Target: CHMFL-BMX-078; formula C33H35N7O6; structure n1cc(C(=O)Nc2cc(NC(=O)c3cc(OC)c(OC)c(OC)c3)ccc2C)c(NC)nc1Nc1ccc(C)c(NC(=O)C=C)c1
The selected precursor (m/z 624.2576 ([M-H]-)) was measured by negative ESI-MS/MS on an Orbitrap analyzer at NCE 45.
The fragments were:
Major (over 30%): 200.082 / 282.135 / 311.067 / 326.090 / 341.113. Moderate (5 to 30%): 146.072 / 285.088 / 308.114.
